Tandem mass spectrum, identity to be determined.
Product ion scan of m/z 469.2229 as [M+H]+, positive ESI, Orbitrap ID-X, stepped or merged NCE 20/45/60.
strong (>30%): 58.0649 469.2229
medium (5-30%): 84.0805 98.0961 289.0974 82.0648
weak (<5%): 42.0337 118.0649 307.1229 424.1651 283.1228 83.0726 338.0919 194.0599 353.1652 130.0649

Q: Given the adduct [M+H]+, what is the neutral mass? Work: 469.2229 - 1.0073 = 468.2156 Da.
At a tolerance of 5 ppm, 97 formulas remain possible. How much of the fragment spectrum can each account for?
C22H29N8O2P +1.1 ppm, 98%
C28H28N4O3 -1.1 ppm, 100%
C19H30FN8O3P -1.3 ppm, 100%
C21H33F4N2O3P -1.9 ppm, 98%
Rather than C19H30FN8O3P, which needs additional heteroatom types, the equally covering C28H28N4O3 is selected (-1.1 ppm, RDBE 17).
Reading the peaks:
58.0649 C3H8N+, loss of C25H21N3O3; dimethyliminium
42.0337 C2H4N+, loss of C26H25N3O3
Substructures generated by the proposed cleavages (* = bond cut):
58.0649 *CN(C)C
Our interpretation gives Ruboxistaurin (C28H28N4O3): CN(C)CC1CCn2cc(c3ccccc32)C2=C(C(=O)NC2=O)c2cn(c3ccccc23)CCO1
Because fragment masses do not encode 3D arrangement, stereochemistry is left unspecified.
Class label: Phenylpropanoids and polyketides / Macrolactams
